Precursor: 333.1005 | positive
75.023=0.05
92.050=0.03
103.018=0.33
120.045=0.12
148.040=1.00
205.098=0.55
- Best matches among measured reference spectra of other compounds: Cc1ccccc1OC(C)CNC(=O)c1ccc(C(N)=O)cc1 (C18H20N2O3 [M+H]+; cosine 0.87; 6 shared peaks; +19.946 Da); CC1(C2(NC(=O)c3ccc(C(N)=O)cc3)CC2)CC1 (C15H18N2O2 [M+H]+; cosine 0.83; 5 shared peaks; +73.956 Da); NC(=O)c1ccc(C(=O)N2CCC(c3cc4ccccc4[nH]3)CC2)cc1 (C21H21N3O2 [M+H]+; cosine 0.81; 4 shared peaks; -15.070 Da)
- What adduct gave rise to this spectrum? [M+H]+
- Mass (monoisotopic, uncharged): 332.0928
- Candidate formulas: C17H17ClN2O3 (+1.4 ppm), C15H13FN4O4 (+3.4 ppm), C11H17F4N2O3P (+5.8 ppm), C10H13F5N4O3 (+7.4 ppm), C12H14F6N2O2 (-8.2 ppm); 81 CHNOPSFCl formulas within 10 ppm
- Give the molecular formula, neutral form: C17H17ClN2O3
- Groups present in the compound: amide; benzene ring; aryl chloride
- Predicted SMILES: CC(CNC(=O)c1ccc(C(N)=O)cc1)Oc1ccccc1Cl
- Instrument: Bruker timsTOF Pro 2
- Which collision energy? stepped 20/40/60 eV
- CCS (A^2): 180.1
